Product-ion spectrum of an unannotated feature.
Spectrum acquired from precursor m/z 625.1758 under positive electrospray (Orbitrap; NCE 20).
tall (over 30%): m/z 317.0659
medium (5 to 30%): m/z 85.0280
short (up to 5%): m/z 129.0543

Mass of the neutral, [M+H]+ basis: 625.1758 - 1.0073 = 624.1685 Da
Candidates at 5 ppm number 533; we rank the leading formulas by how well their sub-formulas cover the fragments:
C26H28N10O5S2 -0.1 ppm, 100%
C24H27F6N6O5P +0.1 ppm, 100%
C29H31Cl2N8O2P +0.1 ppm, 100%
C33H25F5N2O5 +0.3 ppm, 100%
C28H32O16 -0.8 ppm, 100%
Tie-break: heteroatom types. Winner C28H32O16 (-0.8 ppm, RDBE 13); runner-up C26H28N10O5S2 needs more element kinds.
MS2 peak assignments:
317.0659 C16H13O7+, loss of C12H20O9
129.0543 C6H9O3+, loss of C22H24O13
85.0280 C4H5O2+, loss of C24H28O14
The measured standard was Isorhamnetin 3-neohesperidoside (C28H32O16), SMILES COc1cc(-c2oc3cc(O)cc(O)c3c(=O)c2OC2OC(CO)C(O)C(O)C2OC2OC(C)C(O)C(O)C2O)ccc1O.
Chemotaxonomic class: Flavonoids / Flavonoid glycosides
What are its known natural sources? Calendula officinalis, Zea mays
